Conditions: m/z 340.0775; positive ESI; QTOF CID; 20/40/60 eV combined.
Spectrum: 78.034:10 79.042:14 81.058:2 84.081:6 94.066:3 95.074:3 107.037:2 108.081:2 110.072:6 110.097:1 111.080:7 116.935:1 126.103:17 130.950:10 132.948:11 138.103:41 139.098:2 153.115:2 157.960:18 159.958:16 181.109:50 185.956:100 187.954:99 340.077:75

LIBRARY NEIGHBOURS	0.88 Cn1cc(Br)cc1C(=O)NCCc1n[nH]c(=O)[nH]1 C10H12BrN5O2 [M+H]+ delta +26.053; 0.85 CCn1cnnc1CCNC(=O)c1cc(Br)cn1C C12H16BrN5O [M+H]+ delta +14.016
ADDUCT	[M+H]+
NEUTRAL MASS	339.0695
FORMULA	C13H18BrN5O
RDBE	7
GROUPS	amide, aryl bromide
SMILES	c1(CNC(=O)c2cc(Br)cn2C)nnc(C(C)C)n1C
